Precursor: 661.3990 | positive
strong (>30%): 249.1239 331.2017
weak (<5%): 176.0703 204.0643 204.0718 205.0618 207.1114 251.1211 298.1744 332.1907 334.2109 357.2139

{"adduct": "[2M+H]+", "neutral_mass": "330.1943", "formula": "C19H26N2O3", "precursor_ion": "C38H53N4O6+", "smiles": "CCN(C(=O)COc1ccc2c(c1)NC(=O)CC2)C1CCCCC1", "instrument": "Bruker timsTOF Pro 2", "collision_energy": "stepped 20/40/60 eV", "ccs": "253.7"}
